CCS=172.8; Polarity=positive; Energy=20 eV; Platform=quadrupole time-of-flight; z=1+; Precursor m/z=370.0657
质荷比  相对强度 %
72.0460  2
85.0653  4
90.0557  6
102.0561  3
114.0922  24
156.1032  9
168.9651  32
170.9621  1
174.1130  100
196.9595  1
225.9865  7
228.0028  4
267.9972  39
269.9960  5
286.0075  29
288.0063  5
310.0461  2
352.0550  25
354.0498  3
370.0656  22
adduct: [M+H]+
neutral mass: 369.0576
neutral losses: H2O (water) to 352.0550
formula: C16H20BrNO4
rdbe: 7
smiles: O1CCC(N(CCC(=O)O)C(=O)Cc2ccccc2Br)CC1
name: 3-[2-(2-bromophenyl)-N-(oxan-4-yl)acetamido]propanoic acid
